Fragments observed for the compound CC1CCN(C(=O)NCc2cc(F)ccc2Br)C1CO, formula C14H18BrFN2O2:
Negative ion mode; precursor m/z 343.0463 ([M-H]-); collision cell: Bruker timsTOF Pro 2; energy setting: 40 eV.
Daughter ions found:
tall (above 30% of base peak) | 78.9195
medium (5-30%) | 148.0198 / 227.9475
short (below 5%) | 96.0816
CCS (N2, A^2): 172.1
